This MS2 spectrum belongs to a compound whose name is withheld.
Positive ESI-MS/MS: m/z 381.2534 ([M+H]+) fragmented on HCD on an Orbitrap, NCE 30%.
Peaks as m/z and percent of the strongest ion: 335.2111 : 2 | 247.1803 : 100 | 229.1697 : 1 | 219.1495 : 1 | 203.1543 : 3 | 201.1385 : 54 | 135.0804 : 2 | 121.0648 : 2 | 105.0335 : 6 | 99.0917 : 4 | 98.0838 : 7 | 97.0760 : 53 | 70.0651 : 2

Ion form [M+H]+; neutral M computed as 381.2534 - 1.0073 = 380.2461.
Tolerance 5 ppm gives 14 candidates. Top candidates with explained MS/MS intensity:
C14H30F2N8O2 +0.4 ppm, 71%
C24H32N2O2 -0.7 ppm, 100%
C19H33ClN6 +1.6 ppm, 95%
C17H29FN8O +3.4 ppm, 100%
C21H33FN2O3 -3.7 ppm, 99%
Result: C24H32N2O2 (-0.7 ppm, RDBE 10). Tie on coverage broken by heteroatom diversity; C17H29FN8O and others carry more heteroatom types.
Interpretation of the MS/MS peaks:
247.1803 C15H23N2O+, loss of C9H10O
203.1543 C13H19N2+, loss of C11H14O2
201.1385 C13H17N2+, loss of C11H16O2
105.0335 C7H5O+, loss of C17H28N2O; benzoyl
99.0917 C5H11N2+, loss of C19H22O2
98.0838 C5H10N2+, loss of C19H23O2
97.0760 C5H9N2+, loss of C19H24O2
Fragment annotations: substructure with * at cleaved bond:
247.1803 *CN1CCN(CC(OCC)c2ccccc2)CC1
203.1543 *CN1CCN(CC(*)c2ccccc2)CC1
201.1385 *CN1CCN(CC(*)c2ccccc2)CC1
105.0335 *C(=O)c1ccccc1
The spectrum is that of Eprazinone, C24H32N2O2, SMILES CCOC(CN1CCN(CC(C)C(=O)c2ccccc2)CC1)c1ccccc1.
What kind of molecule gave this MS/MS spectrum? Organooxygen compounds / Carbonyl compounds
